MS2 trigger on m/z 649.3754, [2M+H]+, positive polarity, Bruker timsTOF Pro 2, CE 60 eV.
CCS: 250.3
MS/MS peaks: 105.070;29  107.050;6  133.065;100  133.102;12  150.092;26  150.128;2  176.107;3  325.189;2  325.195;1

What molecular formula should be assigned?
C20H24N2O2
Which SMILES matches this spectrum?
Cc1ccccc1CC(C)NC(=O)NCC1COc2ccccc21
